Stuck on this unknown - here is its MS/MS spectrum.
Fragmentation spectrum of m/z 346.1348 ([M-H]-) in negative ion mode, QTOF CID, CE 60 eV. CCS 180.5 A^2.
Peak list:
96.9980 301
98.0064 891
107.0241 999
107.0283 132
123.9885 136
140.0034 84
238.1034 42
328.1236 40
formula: C16H21N5O2S
smiles: Cn1cc(C2CCN(CC(=O)Nc3sccc3C(N)=O)CC2)cn1
